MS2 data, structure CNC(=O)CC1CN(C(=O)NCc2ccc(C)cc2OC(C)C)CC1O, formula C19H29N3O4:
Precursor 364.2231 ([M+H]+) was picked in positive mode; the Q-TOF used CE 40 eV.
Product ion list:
│ m/z │ norm. int. │
│ 77.039 │ 0.04 │
│ 91.055 │ 0.03 │
│ 93.070 │ 0.03 │
│ 105.070 │ 0.03 │
│ 110.061 │ 0.02 │
│ 121.065 │ 1.00 │
│ 128.071 │ 0.02 │
│ 159.113 │ 0.03 │
│ 163.112 │ 0.07 │
│ 185.092 │ 0.13 │
